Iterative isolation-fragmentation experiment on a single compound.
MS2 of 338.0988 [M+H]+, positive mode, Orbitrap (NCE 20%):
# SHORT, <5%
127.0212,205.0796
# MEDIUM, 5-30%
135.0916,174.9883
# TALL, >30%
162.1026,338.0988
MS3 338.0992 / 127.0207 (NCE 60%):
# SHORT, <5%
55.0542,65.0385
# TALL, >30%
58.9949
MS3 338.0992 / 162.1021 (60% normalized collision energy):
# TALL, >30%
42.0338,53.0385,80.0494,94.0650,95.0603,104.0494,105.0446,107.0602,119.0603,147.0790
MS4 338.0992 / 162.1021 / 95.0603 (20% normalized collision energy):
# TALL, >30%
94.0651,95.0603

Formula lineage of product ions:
C15H20N3O2S2+, minus C6H8O2S2 gives C9H12N3+
{"formula": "C15H19N3O2S2", "smiles": "Cc1cc(C)c(S(=O)(=O)N2CCC=C(c3cnn(C)c3)C2)s1"}
